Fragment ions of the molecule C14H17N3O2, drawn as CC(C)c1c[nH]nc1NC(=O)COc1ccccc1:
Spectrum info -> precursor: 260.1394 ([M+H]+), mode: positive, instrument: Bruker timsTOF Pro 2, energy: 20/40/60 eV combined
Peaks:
tall, 30-100% at m/z 166.098 [C8H12N3O+] 260.139 [C14H18N3O2+] 138.103 [C7H12N3+] 77.038 [C6H5+] 124.051 [C5H6N3O+] 96.056 [C4H6N3+] 107.049 [C7H7O+] 110.071 [C5H8N3+].
medium, 5-30% at m/z 242.129 [C14H16N3O+] 124.087 [C6H10N3+] 107.060 [C6H7N2+] 218.093 [C11H12N3O2+] 83.048 69.045 [C3H5N2+] 79.054 [C6H7+] 123.079 122.072 [C6H8N3+] 126.103 [C6H12N3+] 84.055 [C3H6N3+] 82.065.
CCS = 163.2
